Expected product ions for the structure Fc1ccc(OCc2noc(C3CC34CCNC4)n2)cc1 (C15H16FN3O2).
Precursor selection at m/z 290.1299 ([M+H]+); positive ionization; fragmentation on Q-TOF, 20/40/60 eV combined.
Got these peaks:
tall:
290.1301, 221.0728, 167.0623, 150.0363, 95.0299
medium:
261.1039, 168.0575, 140.0512, 139.0673, 138.0361, 126.0367, 125.0406, 124.0765, 122.0409, 98.0415, 97.0457, 82.0661, 77.0396, 75.0237, 70.0662
